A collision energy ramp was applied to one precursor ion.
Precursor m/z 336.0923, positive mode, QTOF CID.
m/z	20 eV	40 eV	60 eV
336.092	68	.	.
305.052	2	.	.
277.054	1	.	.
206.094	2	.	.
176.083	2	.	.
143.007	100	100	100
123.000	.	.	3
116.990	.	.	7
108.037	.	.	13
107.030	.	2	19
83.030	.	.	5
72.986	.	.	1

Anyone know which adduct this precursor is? [M+H]+. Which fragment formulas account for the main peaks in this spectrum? 143.007 C7H5ClF+, 108.037 C7H5F+, 107.030 C7H4F+. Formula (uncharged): C16H15ClFN3O2. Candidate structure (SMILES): n1c(C(=O)N(C)Cc2c(F)cccc2Cl)cc(=O)[nH]c1C1CC1.
